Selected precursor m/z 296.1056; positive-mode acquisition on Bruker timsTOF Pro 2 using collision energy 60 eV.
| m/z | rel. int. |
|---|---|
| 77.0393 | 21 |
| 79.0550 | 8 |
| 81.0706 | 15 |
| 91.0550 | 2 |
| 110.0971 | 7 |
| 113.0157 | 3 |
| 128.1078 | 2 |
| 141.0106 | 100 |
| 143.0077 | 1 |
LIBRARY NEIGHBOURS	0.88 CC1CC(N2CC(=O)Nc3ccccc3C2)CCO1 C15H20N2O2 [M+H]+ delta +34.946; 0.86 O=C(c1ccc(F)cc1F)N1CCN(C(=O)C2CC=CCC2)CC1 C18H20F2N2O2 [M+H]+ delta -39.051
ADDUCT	[M+H]+
NEUTRAL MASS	295.0975
FORMULA	C15H18ClNO3
FRAGMENTS	141.0106 C7H6ClO+, 113.0157 C6H6Cl+, 110.0971 C7H12N+, 81.0706 C6H9+, 79.0550 C6H7+, 77.0393 C6H5+
DIAGNOSTIC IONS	77.0393 = phenyl
GROUPS	amide; phenol; alcohol; benzene ring; pyrrolidine; aryl chloride
SMILES	C1CC(O)C2CN(C(=O)Cc3ccc(O)cc3Cl)CC12
